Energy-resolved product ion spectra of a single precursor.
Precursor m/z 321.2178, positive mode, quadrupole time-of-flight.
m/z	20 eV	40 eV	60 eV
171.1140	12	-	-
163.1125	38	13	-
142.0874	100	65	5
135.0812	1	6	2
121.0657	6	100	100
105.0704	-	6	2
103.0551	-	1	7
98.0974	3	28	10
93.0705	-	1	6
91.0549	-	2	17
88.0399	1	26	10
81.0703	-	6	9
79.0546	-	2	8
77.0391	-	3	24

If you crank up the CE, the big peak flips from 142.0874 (C7H12NO2+) to 121.0657 (C8H9O+).
- Name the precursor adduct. [M+H]+
- Which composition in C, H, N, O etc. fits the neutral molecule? C18H28N2O3
- Which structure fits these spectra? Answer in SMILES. CCCOc1ccc(CNC(=O)N2CCCC(CO)C2)c(C)c1
